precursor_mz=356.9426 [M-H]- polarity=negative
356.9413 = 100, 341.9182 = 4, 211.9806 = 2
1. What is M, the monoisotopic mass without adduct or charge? 357.9501
2. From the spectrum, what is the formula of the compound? C14H9Cl3N2OS
3. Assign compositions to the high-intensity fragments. 341.9182 C13H5Cl3N2OS-
4. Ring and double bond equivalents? 10
5. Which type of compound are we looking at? Organic oxygen compounds > Organooxygen compounds > Ethers
6. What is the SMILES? CSc1nc2cc(Oc3cccc(Cl)c3Cl)c(Cl)cc2[nH]1
7. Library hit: Triclabendazole
8. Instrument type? Orbitrap ID-X
9. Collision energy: NCE 20%
